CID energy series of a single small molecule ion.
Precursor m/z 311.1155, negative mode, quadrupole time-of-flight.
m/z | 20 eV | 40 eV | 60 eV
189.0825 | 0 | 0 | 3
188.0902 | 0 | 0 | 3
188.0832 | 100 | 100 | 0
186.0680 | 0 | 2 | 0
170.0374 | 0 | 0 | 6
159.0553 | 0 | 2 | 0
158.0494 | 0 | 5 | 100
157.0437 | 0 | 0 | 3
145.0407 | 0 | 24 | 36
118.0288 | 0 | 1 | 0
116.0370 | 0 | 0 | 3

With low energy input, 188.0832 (C10H10N3O-) is the prominent product ion; with high energy input, 158.0494 (C9H6N2O-) is.
1. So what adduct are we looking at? [M-H]-
2. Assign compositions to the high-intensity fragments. 188.0832 C10H10N3O-; 158.0494 C9H6N2O-; 145.0407 C8H5N2O-
3. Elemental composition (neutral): C16H16N4O3
4. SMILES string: CN(Cc1nc2ccccc2c(=O)[nH]1)C(=O)NCc1ccco1
